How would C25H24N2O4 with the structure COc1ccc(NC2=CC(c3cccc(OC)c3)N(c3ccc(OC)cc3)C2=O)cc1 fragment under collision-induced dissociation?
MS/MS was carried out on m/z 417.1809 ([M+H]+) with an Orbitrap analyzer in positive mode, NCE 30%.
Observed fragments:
122.0599/22;
123.0676/77;
134.0599/297;
148.0754/44;
234.0914/24;
235.0993/50;
242.1177/144;
251.0951/28;
262.0864/21;
266.1177/999;
279.0893/52;
294.1127/757;
417.1805/233
